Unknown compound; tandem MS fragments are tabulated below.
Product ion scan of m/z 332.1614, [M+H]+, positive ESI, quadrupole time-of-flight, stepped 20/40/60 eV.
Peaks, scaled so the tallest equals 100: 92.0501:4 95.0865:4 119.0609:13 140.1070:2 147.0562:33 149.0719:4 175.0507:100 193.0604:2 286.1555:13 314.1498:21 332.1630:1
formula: C17H21N3O4
name: 1-{[(3-methyl-2-oxo-2,3-dihydro-1H-1,3-benzodiazol-5-yl)formamido]methyl}cyclohexane-1-carboxylic acid
smiles: C(NC(=O)c1ccc2[nH]c(=O)n(C)c2c1)C1(C(=O)O)CCCCC1
